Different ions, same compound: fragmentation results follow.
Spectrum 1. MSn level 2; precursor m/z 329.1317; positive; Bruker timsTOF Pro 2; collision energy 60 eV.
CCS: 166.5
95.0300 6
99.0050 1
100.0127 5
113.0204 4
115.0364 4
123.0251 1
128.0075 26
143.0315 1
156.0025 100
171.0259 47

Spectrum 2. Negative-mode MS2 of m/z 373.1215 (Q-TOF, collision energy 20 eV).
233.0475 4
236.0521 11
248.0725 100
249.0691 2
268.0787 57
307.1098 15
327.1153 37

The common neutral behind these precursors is 328.1244 from 329.1317 as [M+H]+, 328.1233 from 373.1215 as [M+HCOO]-.
What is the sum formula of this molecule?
C15H18F2N2O4
Can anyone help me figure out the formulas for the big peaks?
from the [M+HCOO]- precursor, 327.1153 C15H17F2N2O4-; 307.1098 C15H16FN2O4-; 268.0787 C13H12F2NO3-; 248.0725 C13H11FNO3-
Annotated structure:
COc1c(F)ccc(F)c1C(=O)N1CCCC(O)(CC(N)=O)C1
